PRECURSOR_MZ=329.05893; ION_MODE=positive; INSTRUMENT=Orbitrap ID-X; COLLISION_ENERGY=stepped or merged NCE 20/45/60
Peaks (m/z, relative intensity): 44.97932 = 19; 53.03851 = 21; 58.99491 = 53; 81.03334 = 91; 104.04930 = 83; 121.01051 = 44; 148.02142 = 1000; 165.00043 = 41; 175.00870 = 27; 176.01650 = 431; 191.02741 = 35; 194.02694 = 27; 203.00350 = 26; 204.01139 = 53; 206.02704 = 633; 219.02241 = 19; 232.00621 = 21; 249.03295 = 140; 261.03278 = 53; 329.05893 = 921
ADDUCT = [M+H]+
PRECURSOR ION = C16H13N2O4S+
FRAGMENTS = 249.03295 C11H9N2O3S+, 206.02704 C10H8NO2S+, 176.01650 C9H6NOS+, 148.02142 C8H6NS+, 81.03334 C5H5O+
FORMULA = C16H12N2O4S
GROUPS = amide; benzene ring; furan; thiazole
SMILES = c1cc(-c2ncc(C(=O)NCc3ccoc3)s2)cc2c1OCO2
